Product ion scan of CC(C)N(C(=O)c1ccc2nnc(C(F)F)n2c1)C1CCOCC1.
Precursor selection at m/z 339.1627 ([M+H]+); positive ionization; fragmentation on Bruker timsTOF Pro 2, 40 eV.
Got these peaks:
High, over 30%: [297.117 / 255.106 / 213.059 / 198.048]
Mid, 5 to 30%: [339.164 / 170.053 / 168.038 / 150.047 / 146.053 / 142.124]
Low, up to 5%: [225.059 / 196.032 / 193.053 / 178.042 / 100.077]
